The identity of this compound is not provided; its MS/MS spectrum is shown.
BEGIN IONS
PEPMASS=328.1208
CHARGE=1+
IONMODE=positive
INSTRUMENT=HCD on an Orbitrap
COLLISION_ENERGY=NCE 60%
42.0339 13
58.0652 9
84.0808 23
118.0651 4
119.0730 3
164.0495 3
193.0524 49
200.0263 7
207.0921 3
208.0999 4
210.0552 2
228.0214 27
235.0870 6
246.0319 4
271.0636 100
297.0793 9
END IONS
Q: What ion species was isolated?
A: [M+H]+
Q: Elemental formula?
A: C18H18ClN3O
Q: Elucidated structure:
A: CN1CCN(C2=Nc3ccccc3Oc3ccc(Cl)cc32)CC1
Q: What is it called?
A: loxapine
